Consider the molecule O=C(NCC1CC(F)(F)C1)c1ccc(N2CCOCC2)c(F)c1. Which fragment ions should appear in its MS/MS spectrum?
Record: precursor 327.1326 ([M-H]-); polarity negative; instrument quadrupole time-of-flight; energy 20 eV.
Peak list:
- MAJOR: 259.1265 / 287.1209 [C16H16FN2O2-] / 307.1279 [C16H17F2N2O2-]
- MODERATE: 327.1329 [C16H18F3N2O2-]
